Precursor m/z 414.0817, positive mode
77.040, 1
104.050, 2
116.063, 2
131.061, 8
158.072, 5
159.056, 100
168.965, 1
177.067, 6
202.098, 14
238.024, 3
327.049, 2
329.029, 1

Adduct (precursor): [M+H]+. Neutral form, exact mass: 413.0739. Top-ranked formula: C20H20BrN3O2. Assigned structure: Cc1ccn2cc(C(=O)N3CCOC(c4ccc(Br)cc4)C3C)nc2c1. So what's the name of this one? 2-(4-bromophenyl)-3-methyl-4-{7-methylimidazo[1,2-a]pyridine-2-carbonyl}morpholine. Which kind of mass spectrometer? Bruker timsTOF Pro 2. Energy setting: 40 eV. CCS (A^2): 188.1.
